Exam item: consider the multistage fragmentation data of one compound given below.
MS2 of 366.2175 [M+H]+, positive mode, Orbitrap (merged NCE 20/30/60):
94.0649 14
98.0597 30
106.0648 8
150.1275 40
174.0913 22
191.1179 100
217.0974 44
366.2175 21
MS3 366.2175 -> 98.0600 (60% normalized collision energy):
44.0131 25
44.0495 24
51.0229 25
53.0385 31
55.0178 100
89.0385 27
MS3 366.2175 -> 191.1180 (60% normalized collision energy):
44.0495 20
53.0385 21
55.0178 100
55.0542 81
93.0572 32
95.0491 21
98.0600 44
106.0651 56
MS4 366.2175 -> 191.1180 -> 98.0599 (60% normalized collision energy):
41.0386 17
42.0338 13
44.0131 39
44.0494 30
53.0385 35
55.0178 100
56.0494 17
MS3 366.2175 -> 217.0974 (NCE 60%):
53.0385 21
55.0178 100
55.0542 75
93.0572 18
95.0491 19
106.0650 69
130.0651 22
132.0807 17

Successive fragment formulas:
C22H28N3O2+ -(C17H20N2O)-> C5H8NO+
C22H28N3O2+ -(C11H13NO)-> C11H15N2O+ -(C6H7N)-> C5H8NO+
C22H28N3O2+ -(C10H15N)-> C12H13N2O2+
Q: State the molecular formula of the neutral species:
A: C22H27N3O2
Q: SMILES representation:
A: N(C(=O)NCC1CC(=O)N(c2ccccc2)C1)c1ccc(C(C)(C)C)cc1
